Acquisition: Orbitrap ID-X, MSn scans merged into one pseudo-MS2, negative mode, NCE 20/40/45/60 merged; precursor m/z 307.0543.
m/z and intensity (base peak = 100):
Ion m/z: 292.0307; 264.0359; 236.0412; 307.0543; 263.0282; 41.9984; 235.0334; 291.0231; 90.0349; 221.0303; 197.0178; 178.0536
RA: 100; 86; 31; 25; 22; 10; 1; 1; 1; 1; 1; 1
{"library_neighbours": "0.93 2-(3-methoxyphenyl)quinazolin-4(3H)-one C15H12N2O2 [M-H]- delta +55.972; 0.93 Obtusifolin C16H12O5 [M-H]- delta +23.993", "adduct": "[M-H]-", "neutral_mass": "308.0619", "formula": "C17H12N2O2S", "precursor_ion": "C17H11N2O2S-", "fragments": "292.0307 C16H8N2O2S-; 264.0359 C15H8N2OS-; 263.0282 C15H7N2OS-", "neutral_losses": "CH3 (a methyl radical) to 292.0307", "diagnostic_ions": "41.9984 = cyanate", "smiles": "COc1cccc(-c2cc(-c3cccs3)c(C#N)c(=O)[nH]2)c1"}
